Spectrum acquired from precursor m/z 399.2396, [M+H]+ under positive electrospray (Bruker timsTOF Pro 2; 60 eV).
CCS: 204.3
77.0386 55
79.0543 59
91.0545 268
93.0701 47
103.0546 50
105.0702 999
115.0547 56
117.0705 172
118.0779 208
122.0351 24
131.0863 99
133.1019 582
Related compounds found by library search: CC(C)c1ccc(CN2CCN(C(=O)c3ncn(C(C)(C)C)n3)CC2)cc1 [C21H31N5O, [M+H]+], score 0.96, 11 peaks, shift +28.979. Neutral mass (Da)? 398.2318. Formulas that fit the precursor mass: C13H32FN8O3P (+1.1 ppm), C22H30N4O3 (+1.3 ppm), C20H27FN8 (-4.9 ppm); 59 CHNOPSFCl formulas within 10 ppm. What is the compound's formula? C22H30N4O3. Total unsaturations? 10. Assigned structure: CC1CN(C(=O)Nc2ccnn2Cc2ccc(C(C)C)cc2)CC2(CCOC2)O1. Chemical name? 7-methyl-N-(1-{[4-(propan-2-yl)phenyl]methyl}-1H-pyrazol-5-yl)-2,6-dioxa-9-azaspiro[4.5]decane-9-carboxamide.
